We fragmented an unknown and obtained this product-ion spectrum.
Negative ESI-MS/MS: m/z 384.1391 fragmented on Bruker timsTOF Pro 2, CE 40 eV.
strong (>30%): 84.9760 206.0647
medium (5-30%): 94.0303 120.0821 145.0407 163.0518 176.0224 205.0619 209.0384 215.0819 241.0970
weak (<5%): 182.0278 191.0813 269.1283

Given [M-H]-, one obtains M = 384.1391 + 1.0073 = 385.1464 Da.
We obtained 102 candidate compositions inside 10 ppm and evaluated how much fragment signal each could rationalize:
C20H23N3O3S +0.9 ppm, 100%
C17H24FN3O4S -2.0 ppm, 100%
C15H24ClN7OS +3.2 ppm, 100%
C14H24N7O2PS +3.6 ppm, 100%
Coverage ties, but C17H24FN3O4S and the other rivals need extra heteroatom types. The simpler C20H23N3O3S is right (+0.9 ppm; RDBE 11).
My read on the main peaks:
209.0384 C9H9N2O2S-, loss of C11H13NO
206.0647 C11H12NOS-, loss of C9H10N2O2
205.0619 C10H9N2O3-, loss of C10H13NS
163.0518 C8H7N2O2-, loss of C12H15NOS
120.0821 C8H10N-, loss of C12H12N2O3S
94.0303 C5H4NO-, loss of C15H18N2O2S
84.9760 C3HOS-, loss of C17H21N3O2
Answer: N-(3,4-dimethylphenyl)-3-(2-ethoxypyridine-3-carbonyl)-1,3-thiazolidine-4-carboxamide; C20H23N3O3S; c1c(NC(=O)C2CSCN2C(=O)c2cccnc2OCC)ccc(C)c1C
